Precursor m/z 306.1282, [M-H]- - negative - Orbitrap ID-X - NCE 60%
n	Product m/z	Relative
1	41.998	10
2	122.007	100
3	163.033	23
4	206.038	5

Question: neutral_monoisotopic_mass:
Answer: 307.1354
Question: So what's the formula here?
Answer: C15H21N3O2S
Question: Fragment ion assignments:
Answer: 163.033 C8H7N2S-; 41.998 CNO-
Question: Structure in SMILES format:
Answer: n1c(-c2c[nH]c(C(=O)NC(C)(C)C(C)(C)O)c2)csc1C
